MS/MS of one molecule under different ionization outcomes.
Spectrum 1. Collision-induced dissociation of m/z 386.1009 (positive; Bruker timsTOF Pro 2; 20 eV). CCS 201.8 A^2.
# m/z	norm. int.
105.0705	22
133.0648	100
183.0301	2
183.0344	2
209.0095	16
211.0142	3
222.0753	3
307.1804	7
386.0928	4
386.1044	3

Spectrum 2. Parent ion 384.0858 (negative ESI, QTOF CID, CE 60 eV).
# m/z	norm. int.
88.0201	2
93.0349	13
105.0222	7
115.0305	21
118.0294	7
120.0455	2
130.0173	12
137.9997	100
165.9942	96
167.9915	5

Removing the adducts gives 385.0936 from 386.1009 as [M+H]+; 385.0931 from 384.0858 as [M-H]-.
{"formula": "C18H16ClN5O3", "fragments": "from the [M-H]- precursor, 118.0294 C7H4NO-; 93.0349 C6H5O-", "smiles": "COc1cc(-n2cnnn2)c(Cl)cc1C(=O)NC1CCOc2ccccc21"}
